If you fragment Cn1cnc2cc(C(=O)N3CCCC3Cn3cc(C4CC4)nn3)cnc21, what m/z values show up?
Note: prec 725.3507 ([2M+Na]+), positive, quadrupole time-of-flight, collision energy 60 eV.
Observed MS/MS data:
major: [318.133,374.170 [C18H21N7NaO+]]
moderate: [265.107 [C13H14N4NaO+],346.163]
minor: [243.120 [C11H16N4NaO+],243.125 [C13H15N4O+]]
CCS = 262.9
